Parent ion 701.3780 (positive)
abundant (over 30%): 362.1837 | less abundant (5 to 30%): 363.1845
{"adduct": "[2M+Na]+", "neutral_mass": "339.1947", "formula": "C20H25N3O2", "instrument": "Bruker timsTOF Pro 2", "collision_energy": "20 eV", "ccs": "281.7"}
